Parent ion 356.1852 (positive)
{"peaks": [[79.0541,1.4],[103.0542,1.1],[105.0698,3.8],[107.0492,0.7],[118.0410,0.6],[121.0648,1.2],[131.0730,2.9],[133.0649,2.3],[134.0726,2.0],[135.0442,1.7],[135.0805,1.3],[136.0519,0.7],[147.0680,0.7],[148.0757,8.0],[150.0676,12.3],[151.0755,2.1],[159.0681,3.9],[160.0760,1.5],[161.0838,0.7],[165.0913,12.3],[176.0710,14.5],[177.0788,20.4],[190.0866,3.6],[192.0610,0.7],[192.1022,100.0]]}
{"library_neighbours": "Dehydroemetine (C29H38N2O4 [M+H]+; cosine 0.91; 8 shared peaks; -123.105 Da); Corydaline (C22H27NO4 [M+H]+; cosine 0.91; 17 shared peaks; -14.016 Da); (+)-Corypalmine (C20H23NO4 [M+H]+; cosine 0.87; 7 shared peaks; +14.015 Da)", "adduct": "[M+H]+", "candidate_formulas": "C19H27F2NOS (-0.6 ppm), C21H25NO4 (-1.2 ppm), C13H27ClFN5O3 (-2.0 ppm), C15H34NO2PS2 (+3.0 ppm); 24 CHNOPSFCl formulas within 5 ppm", "formula": "C21H25NO4", "fragments": "192.1022 C11H14NO2+; 177.0788 C10H11NO2+; 176.0710 C10H10NO2+", "class": "Alkaloids and derivatives / Protoberberine alkaloids and derivatives", "smiles": "COc1cc2c(cc1OC)C1Cc3ccc(OC)c(OC)c3CN1CC2", "name": "Rotundine", "reported_from": "Corydalis cava, Stephania venosa, Corydalis yanhusuo, Corydalis pallida, among others", "instrument": "Orbitrap ID-X", "collision_energy": "NCE 60"}
